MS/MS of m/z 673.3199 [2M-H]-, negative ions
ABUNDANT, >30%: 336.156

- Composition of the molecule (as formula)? C16H23N3O5
- Fragment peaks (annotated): 336.156 C16H22N3O5-
- Instrument: Bruker timsTOF Pro 2
- Energy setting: 20 eV
- CCS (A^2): 239.2
